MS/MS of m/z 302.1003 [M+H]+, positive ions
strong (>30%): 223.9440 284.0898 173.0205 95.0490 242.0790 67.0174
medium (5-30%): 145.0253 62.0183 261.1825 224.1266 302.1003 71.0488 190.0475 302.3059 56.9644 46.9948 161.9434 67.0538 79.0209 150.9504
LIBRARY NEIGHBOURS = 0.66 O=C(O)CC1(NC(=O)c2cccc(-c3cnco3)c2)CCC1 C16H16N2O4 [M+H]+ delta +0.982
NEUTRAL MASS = 301.0926
FORMULA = C14H14F3NO3
PRECURSOR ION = C14H15F3NO3+
FRAGMENTS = 284.0898 C14H13F3NO2+, 242.0790 C12H11F3NO+, 173.0205 C8H4F3O+, 95.0490 C6H7O+, 67.0174 C4H3O+
SMILES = O=C(O)CC1(NC(=O)c2cccc(C(F)(F)F)c2)CCC1
INSTRUMENT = Orbitrap ID-X
COLLISION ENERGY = merged NCE 15/20/60
